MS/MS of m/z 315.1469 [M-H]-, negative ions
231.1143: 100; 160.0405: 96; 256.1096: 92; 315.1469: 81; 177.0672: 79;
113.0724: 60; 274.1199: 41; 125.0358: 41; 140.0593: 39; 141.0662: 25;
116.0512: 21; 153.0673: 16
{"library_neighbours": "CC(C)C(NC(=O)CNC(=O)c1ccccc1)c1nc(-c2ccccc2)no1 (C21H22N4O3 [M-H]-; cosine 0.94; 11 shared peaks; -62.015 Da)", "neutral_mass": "316.1535", "candidate_formulas": "C16H20N4O3 (+2.0 ppm), C14H25N2O4P (-3.2 ppm), C10H22F2N4O5 (-5.2 ppm), C11H26FN2O5P (-6.8 ppm), C14H19F3N4O (+9.7 ppm); 36 CHNOPSFCl formulas within 10 ppm", "formula": "C16H20N4O3", "smiles": "Cc1noc(C(NC(=O)CNC(=O)c2ccccc2)C(C)C)n1", "name": "N-[2-methyl-1-(3-methyl-1,2,4-oxadiazol-5-yl)propyl]-2-(phenylformamido)acetamide", "instrument": "Bruker timsTOF Pro 2", "collision_energy": "stepped 20/40/60 eV", "ccs": "180.3"}
